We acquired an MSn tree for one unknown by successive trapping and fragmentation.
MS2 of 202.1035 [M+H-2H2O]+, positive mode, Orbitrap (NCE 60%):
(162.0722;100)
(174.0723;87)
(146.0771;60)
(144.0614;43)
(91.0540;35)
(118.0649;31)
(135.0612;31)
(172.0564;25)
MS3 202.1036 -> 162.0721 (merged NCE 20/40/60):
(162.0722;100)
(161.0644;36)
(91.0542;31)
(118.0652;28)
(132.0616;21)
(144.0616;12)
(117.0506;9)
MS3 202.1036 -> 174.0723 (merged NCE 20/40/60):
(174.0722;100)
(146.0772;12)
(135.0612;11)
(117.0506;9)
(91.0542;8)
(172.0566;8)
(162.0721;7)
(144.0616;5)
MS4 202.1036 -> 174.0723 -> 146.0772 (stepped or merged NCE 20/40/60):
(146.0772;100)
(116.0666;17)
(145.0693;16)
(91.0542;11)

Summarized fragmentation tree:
C11H13BNO2+ -(C3H4)-> C8H9BNO2+
C11H13BNO2+ -(C2H4)-> C9H9BNO2+ -(CO)-> C8H9BNO+
1. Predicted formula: C11H16BNO4
2. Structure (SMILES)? c1cc(OCCCO)c2c(c1)C(CN)OB2O
3. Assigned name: Epetraborole
